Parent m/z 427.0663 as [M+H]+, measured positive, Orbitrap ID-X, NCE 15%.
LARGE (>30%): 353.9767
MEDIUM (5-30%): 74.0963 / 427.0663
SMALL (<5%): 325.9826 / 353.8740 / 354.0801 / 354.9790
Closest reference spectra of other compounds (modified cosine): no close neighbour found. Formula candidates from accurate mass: C24H15N2O2PS (-0.4 ppm), C17H19ClN4O3S2 (+0.7 ppm), C21H16FN2O3PS (-3.1 ppm); 166 CHNOPSFCl formulas within 5 ppm. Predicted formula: C17H19ClN4O3S2. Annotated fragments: 353.9767 C13H9ClN3O3S2+, 74.0963 C4H12N+. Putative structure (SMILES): CCN(CC)C(=O)CSc1ncc2c(n1)-c1cc(Cl)ccc1N(C)S2(=O)=O.
